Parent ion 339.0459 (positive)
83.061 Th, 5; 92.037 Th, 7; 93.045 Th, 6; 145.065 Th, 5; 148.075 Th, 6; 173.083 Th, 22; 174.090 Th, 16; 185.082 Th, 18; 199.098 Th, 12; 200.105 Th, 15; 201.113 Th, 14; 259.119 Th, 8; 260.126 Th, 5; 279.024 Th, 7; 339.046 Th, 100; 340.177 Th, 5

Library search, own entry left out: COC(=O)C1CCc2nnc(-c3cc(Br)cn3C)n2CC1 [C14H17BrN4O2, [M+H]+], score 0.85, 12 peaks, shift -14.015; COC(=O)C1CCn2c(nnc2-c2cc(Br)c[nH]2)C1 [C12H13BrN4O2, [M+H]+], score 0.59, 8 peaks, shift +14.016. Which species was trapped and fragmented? [M+H]+. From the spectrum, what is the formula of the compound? C13H15BrN4O2. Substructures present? ester; methoxy; aryl bromide. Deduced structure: COC(=O)C1CCc2nnc(-c3cc(Br)c[nH]3)n2CC1. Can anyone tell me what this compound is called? methyl 3-(4-bromo-1H-pyrrol-2-yl)-5H,6H,7H,8H,9H-[1,2,4]triazolo[4,3-a]azepine-7-carboxylate. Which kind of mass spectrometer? Bruker timsTOF Pro 2. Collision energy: stepped 20/40/60 eV. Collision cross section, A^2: 170.9.
